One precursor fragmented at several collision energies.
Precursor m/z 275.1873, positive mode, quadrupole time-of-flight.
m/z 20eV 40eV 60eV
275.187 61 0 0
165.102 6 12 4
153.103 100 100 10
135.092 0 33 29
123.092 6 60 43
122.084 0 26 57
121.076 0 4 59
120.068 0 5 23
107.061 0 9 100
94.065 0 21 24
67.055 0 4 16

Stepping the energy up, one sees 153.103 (C8H13N2O+) lose its lead to 107.061 (C6H7N2+).
Which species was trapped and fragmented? [M+H]+
What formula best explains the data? C15H22N4O
Top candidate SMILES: Cn1ccnc1C1OCCC1CNCC1(C#N)CCC1
What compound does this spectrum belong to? 1-[({[(2R,3S)-2-(1-methyl-1H-imidazol-2-yl)oxolan-3-yl]methyl}amino)methyl]cyclobutane-1-carbonitrile
